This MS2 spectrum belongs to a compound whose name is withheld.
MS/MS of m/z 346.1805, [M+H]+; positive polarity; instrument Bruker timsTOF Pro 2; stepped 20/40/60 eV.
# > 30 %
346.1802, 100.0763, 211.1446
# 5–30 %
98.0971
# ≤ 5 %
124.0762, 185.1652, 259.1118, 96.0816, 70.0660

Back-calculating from [M+H]+, 346.1805 - 1.0073 yields a neutral mass of 345.1732 Da.
formula_candidates=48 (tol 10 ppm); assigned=C15H27N3O4S; error=+2.9 ppm; rdbe=4
Observed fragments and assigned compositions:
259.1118 C11H19N2O3S+, loss of morpholine (C4H9NO)
211.1446 C11H19N2O2+, loss of C4H9NO2S
185.1652 C10H21N2O+, loss of C5H7NO3S
124.0762 C7H10NO+, loss of C8H18N2O3S
100.0763 C5H10NO+, loss of C10H18N2O3S; methylene-morpholinium
98.0971 C6H12N+, loss of C9H16N2O4S
Which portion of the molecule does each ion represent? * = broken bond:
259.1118 *CC1CCCN(C(=O)NC2CCS(=O)(=O)C2)C1
211.1446 *C(=O)N1CCCC(CN2CCOCC2)C1
185.1652 *N1CCCC(CN2CCOCC2)C1
124.0762 *CC1CCCN(C(*)=O)C1
The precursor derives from (3R)-N-(1,1-dioxo-1lambda6-thiolan-3-yl)-3-[(morpholin-4-yl)methyl]piperidine-1-carboxamide (C15H27N3O4S), SMILES N(C(=O)N1CCCC(CN2CCOCC2)C1)C1CCS(=O)(=O)C1.
